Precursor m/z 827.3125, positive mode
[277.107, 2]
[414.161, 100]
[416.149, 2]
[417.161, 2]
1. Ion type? [2M+H]+
2. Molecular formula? C20H23N5O3S
3. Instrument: Bruker timsTOF Pro 2
4. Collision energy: 40 eV
5. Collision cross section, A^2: 285.7
